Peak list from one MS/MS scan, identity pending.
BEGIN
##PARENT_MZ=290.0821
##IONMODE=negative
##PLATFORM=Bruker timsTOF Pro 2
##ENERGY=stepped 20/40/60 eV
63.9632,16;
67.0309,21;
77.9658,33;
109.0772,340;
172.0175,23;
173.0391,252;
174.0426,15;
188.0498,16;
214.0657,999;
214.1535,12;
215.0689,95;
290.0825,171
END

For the [M-H]- case the neutral comes to 290.0821 + 1.0073 = 291.0894 Da.
Formula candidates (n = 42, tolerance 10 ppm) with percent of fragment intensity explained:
C10H17N3O5S +1.7 ppm, 99%
C8H14FN7O2S -6.9 ppm, 99%
C9H18N5O2PS -8.6 ppm, 99%
Fragments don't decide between C10H17N3O5S and C8H14FN7O2S here. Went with C10H17N3O5S (+1.7 ppm, RDBE 4).
The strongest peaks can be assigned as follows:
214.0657 C8H12N3O2S-, loss of C2H4O3
173.0391 C6H9N2O2S-, loss of C4H7NO3
109.0772 C6H9N2-, loss of C4H7NO5S
77.9658 NO2S-, loss of C10H16N2O3
Putative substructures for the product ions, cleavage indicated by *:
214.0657 *CC(*)NS(=O)(=O)c1cnn(C(C)C)c1
173.0391 *S(=O)(=O)c1cnn(C(C)C)c1
109.0772 *c1cnn(C(C)C)c1
77.9658 *NS(*)(=O)=O
All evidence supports C10H17N3O5S with the connectivity COCC(NS(=O)(=O)c1cnn(C(C)C)c1)C(=O)O.
